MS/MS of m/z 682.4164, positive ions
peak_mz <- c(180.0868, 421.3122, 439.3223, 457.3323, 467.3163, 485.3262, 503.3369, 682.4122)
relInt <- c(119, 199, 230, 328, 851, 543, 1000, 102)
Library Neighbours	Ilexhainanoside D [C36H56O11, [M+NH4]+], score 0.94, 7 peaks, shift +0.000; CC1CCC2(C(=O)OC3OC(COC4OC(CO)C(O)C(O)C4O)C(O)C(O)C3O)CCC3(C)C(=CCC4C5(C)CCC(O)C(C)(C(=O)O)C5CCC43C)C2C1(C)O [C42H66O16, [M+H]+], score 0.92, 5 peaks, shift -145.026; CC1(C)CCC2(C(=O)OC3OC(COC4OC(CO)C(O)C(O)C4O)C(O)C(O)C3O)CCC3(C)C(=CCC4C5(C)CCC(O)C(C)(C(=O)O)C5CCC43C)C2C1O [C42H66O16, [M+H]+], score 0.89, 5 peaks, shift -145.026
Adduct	[M+NH4]+
Formula	C36H56O11
Fragments	503.3369 C30H47O6+, 485.3262 C30H45O5+, 467.3163 C30H43O4+
Class	Terpene glycosides
Smiles	CC1CCC2(C(=O)OC3OC(CO)C(O)C(O)C3O)CCC3(C)C(=CCC4C5(C)CCC(O)C(C)(C(=O)O)C5CCC43C)C2C1(C)O
Name	Ilexsaponin A1
Main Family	Aquifoliaceae
Instrument	Orbitrap ID-X
Collision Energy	15% (normalized)
